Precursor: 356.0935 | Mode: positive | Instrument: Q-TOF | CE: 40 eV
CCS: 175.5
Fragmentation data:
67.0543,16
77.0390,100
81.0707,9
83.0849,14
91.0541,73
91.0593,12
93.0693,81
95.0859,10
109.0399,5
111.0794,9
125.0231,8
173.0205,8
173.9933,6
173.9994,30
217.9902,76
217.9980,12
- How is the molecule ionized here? [M+Na]+
- Neutral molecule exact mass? 333.1035
- Identify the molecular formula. C17H19NO4S
- How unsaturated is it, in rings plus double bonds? 9
- Please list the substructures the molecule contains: ester, furan, thiazole
- Annotation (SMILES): CCOC1CC(OC(=O)c2csc(-c3ccco3)n2)C12CCC2
- Annotated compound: 3-ethoxyspiro[3.3]heptan-1-yl 2-(furan-2-yl)-1,3-thiazole-4-carboxylate
